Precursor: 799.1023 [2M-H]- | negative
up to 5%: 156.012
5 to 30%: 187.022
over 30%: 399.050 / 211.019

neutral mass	400.0551
formula	C19H16N2O4S2
fragments	187.022 C11H7OS-
groups	amide, sulfonamide, benzene ring, thiophene
smiles	c1c(C(=O)NCc2ccc(S(N)(=O)=O)cc2)sc2c1COc1ccccc1-2
instrument	Bruker timsTOF Pro 2
collision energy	20/40/60 eV combined
ccs	273.8
